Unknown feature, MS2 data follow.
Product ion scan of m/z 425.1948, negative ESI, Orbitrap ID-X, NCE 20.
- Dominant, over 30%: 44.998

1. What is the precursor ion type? [M+HCOO]-
2. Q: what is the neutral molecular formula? C20H24N6O2
3. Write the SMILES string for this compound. Cn1cc(C(=O)NCC2CCN(c3ccncc3)CC2)c(=O)c2cnn(C)c21
